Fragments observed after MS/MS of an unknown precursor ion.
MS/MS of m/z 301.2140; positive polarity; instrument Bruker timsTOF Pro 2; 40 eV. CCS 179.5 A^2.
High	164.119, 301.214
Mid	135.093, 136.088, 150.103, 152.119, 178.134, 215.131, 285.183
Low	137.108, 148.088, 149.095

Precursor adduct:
[M+H]+
Provide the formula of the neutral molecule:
C16H24N6
Proposed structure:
Cc1cc(N2CCC(c3cc(N)[nH]n3)CC2)nc(C(C)C)n1
